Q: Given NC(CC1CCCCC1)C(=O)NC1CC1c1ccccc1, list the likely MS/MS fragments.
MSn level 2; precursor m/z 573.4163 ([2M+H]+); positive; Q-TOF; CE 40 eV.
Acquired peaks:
strong (>30%): 126.128 287.208
medium (5-30%): 93.069 134.095 162.092
